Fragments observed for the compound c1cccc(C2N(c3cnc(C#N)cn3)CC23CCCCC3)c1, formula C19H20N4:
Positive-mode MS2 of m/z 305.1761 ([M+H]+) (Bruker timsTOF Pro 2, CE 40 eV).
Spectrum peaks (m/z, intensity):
DOMINANT	106.041, 133.052
INTERMEDIATE	104.025
MINOR	77.014, 79.030
CCS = 178.8
